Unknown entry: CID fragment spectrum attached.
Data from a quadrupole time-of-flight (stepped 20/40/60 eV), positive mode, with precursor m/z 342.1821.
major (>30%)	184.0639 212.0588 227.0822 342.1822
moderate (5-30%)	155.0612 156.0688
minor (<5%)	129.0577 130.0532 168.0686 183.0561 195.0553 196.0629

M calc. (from [M+H]+): 342.1821 - 1.0073 = 341.1748 Da
We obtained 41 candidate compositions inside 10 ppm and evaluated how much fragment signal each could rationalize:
C19H23N3O3 +2.6 ppm, 99%
C16H27ClF3NO +4.4 ppm, 68%
C11H27N5O5S +4.5 ppm, 69%
C13H24N7O2P +5.6 ppm, 45%
C12H20FN9O2 +7.1 ppm, 94%
The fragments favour C19H23N3O3 (+2.6 ppm; RDBE 10).
My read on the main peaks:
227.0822 C13H11N2O2+, loss of C6H13NO
212.0588 C12H8N2O2+, loss of C7H16NO
184.0639 C11H8N2O+, loss of C8H16NO2
183.0561 C11H7N2O+, loss of C8H17NO2
156.0688 C10H8N2+, loss of C9H16NO3
155.0612 C10H7N2+, loss of C9H17NO3
Explained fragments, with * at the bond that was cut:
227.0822 *C(=O)c1cccnc1Nc1ccccc1OC
212.0588 *Oc1ccccc1Nc1ncccc1C(*)=O
184.0639 *Oc1ccccc1Nc1ncccc1*
183.0561 *Oc1ccccc1Nc1ncccc1*
The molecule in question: 2-[(2-methoxyphenyl)amino]-N-[1-(oxolan-2-yl)ethyl]pyridine-3-carboxamide (C19H23N3O3), SMILES COc1ccccc1Nc1ncccc1C(=O)NC(C)C1CCCO1.
